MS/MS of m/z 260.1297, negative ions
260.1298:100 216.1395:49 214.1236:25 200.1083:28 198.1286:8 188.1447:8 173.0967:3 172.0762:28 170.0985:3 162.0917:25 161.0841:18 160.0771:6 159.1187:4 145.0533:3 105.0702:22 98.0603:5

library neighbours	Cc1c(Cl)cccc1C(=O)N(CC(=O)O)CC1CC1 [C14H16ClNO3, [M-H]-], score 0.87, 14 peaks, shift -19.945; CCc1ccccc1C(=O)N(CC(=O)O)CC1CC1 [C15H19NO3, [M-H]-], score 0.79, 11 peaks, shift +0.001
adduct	[M-H]-
formula	C15H19NO3
neutral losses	CO2 (carbon dioxide) to 216.1395, CH2O2 (formic acid (or H2O + CO)) to 214.1236, C2H4O2 (acetic acid) to 200.1083
smiles	C(C1CC1)N(CC(=O)O)C(=O)c1cccc(C)c1C
instrument	Bruker timsTOF Pro 2
collision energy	20 eV
ccs	167.1
